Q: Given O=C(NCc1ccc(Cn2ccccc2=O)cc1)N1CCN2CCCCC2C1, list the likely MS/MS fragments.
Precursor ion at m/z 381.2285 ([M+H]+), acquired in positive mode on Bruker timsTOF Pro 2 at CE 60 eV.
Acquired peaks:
Dominant, over 30%: 139.123 [C8H15N2+], 141.139 [C8H17N2+]
Intermediate, 5 to 30%: 98.097 [C6H12N+]
Minor, up to 5%: 84.082 [C5H10N+], 110.097 [C7H12N+], 124.113 [C8H14N+], 198.092 [C13H12NO+]
